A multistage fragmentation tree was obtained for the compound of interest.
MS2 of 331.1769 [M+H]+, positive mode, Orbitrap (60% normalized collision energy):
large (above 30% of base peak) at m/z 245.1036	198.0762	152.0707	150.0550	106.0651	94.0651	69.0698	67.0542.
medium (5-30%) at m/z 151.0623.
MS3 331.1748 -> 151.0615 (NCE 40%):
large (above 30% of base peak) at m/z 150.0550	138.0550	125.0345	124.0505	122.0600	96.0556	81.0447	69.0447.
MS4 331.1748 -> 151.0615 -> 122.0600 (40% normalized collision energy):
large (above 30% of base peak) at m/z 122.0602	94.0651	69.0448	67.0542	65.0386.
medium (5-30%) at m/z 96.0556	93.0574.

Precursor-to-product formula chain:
C17H23N4O3+ -(C11H16O2)-> C6H7N4O+
1. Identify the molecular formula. C17H22N4O3
2. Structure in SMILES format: CC(C1CC1)n1nccc1NC(=O)c1coc(C2CCOCC2)n1
